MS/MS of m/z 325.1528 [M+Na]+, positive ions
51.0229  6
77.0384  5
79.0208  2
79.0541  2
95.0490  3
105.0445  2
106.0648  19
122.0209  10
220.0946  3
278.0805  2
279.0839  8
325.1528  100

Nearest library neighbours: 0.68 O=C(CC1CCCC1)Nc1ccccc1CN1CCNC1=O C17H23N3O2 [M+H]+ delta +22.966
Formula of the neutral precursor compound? C17H22N2O3
Substructure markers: 77.0384 = phenyl
Top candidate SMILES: CCCCCC(=O)N(CN1C(=O)CCC1=O)c1ccccc1
Instrument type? Orbitrap ID-X, MSn scans merged into one pseudo-MS2
Which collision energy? merged NCE 20/30/40/60
